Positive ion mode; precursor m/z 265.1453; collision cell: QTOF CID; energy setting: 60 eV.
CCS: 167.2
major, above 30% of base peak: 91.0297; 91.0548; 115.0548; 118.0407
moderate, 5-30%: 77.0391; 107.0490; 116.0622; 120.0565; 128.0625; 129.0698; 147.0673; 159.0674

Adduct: [M+H]+
Neutral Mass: 264.1375
Precursor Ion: C16H17N4+
Fragments: 147.0673 C7H7N4+; 128.0625 C10H8+; 118.0407 C6H4N3+; 116.0622 C9H8+; 115.0548 C9H7+; 107.0490 C5H5N3+; 91.0548 C7H7+; 91.0297 C5H3N2+
Diagnostic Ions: 91.0548 = benzyl/tropylium; 77.0391 = phenyl
Formula: C16H16N4
Rdbe: 11
Smiles: c1cccc2c1C(C)N(c1ccc(C#N)c(N)n1)CC2
